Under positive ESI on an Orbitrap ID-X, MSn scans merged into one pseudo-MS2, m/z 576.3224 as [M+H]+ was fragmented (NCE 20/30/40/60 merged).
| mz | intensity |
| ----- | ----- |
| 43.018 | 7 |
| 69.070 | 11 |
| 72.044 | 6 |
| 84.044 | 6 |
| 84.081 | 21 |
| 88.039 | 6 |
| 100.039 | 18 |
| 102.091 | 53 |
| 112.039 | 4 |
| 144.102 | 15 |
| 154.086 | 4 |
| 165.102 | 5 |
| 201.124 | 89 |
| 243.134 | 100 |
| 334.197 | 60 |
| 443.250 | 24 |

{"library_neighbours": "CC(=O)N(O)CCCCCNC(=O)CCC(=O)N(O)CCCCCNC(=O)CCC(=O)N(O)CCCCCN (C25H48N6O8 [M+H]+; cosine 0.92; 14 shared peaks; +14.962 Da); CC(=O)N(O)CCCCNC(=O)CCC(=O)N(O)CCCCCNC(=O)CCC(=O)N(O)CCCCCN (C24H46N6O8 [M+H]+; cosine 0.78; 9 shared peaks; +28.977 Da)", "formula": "C25H45N5O10", "precursor_ion": "C25H46N5O10+", "fragments": "443.250 C20H35N4O7+; 334.197 C14H28N3O6+; 243.134 C11H19N2O4+; 201.124 C9H17N2O3+; 144.102 C7H14NO2+; 102.091 C5H12NO+; 100.039 C4H6NO2+; 84.081 C5H10N+", "class": "Lipids and lipid-like molecules > Fatty Acyls > Fatty amides", "smiles": "CC(=O)N(O)CCCCCNC(=O)CCC(=O)N(O)CCCCCNC(=O)CCC(=O)N(O)CCCCC(=O)O", "name": "MFO-1"}
